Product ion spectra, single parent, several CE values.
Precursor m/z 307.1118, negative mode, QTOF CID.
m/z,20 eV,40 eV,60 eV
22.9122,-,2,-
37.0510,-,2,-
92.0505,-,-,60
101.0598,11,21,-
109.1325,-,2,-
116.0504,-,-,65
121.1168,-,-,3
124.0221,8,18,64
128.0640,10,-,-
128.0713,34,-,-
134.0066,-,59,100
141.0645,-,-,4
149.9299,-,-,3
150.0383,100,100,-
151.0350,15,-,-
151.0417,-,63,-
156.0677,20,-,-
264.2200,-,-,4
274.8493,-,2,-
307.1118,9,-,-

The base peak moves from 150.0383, C8H8NS-, at the lowest energy to 134.0066, C7H4NS-, at the highest.
How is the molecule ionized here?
[M-H]-
Major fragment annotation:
156.0677 C7H10NO3-, 151.0350 C7H7N2S-, 150.0383 C8H8NS-, 134.0066 C7H4NS-, 128.0713 C6H10NO2-, 124.0221 C6H6NS-, 116.0504 C8H6N-, 101.0598 C5H9O2-
Provide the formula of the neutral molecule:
C15H20N2O3S
Q: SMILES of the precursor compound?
CCCC(NCC(=O)N1CCSc2ccccc21)C(=O)O
